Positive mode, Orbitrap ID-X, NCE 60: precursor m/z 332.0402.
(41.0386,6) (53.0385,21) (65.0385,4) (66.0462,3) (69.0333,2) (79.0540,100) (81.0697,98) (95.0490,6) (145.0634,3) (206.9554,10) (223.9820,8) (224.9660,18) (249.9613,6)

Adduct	[M+H]+
Formula	C15H14BrN3O
Precursor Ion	C15H15BrN3O+
Fragments	249.9613 C9H5BrN3O+; 223.9820 C8H7BrN3+; 206.9554 C8H4BrN2+; 95.0490 C6H7O+; 81.0697 C6H9+; 79.0540 C6H7+; 53.0385 C4H5+; 41.0386 C3H5+
Smiles	C=C1CC(C)(C(=O)Nc2ccc3cc(Br)cnc3n2)C1
